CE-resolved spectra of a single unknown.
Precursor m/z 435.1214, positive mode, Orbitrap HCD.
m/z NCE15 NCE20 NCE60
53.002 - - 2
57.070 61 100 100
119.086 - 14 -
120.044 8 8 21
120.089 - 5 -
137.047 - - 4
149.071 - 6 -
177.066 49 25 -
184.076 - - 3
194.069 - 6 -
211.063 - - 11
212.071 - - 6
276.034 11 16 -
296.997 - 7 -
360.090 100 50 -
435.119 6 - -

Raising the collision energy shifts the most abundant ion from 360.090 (C18H18NO5S+) to 57.070 (C4H9+).
{"adduct": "[M+H]+", "fragments": "360.090 C18H18NO5S+, 276.034 C13H10NO4S+, 177.066 C9H9N2O2+, 120.044 C7H6NO+, 119.086 C9H11+, 57.070 C4H9+", "formula": "C20H22N2O7S", "name": "Sivelestat", "smiles": "CC(C)(C)C(=O)Oc1ccc(S(=O)(=O)Nc2ccccc2C(=O)NCC(=O)O)cc1"}
